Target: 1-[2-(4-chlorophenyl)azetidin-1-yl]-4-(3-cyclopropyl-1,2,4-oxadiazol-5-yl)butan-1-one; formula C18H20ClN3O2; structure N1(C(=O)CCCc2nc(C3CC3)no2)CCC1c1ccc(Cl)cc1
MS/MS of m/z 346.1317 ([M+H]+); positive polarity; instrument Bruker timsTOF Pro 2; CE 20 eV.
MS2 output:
over 30% | 151.0316 [C9H8Cl+]
5 to 30% | 179.0821 [C9H11N2O2+] / 346.1316 [C18H21ClN3O2+]
up to 5% | 115.0546 [C9H7+] / 116.0620 [C9H8+]
Collision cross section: 185.5
